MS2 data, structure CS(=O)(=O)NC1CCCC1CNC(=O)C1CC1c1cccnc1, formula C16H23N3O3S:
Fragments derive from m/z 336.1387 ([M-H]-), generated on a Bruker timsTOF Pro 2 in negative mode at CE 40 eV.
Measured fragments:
strong (>30%): 93.997 [CH4NO2S-] 118.066 [C8H8N-] 258.162 [C15H20N3O-]
medium (5-30%): 78.974 [HNO2S-] 78.986 [CH3O2S-] 139.087 [C7H11N2O-] 161.072 [C9H9N2O-] 191.086 [C7H15N2O2S-] 336.139 [C16H22N3O3S-]
weak (<5%): 116.050 [C8H6N-] 144.046 [C9H6NO-] 160.044 [C6H10NO2S-]
Ion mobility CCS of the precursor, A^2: 180.1
